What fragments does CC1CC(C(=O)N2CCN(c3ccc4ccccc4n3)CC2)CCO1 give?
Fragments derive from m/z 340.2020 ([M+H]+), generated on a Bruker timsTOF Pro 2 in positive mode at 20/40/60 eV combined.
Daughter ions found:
dominant (> 30 %) at m/z 171.092 [C11H11N2+], 214.134 [C13H16N3+], 340.203 [C20H26N3O2+].
intermediate (5–30 %) at m/z 81.070 [C6H9+], 127.076 [C7H11O2+], 128.050 [C9H6N+], 197.108 [C13H13N2+].
minor (≤ 5 %) at m/z 79.054 [C6H7+], 145.077 [C9H9N2+].
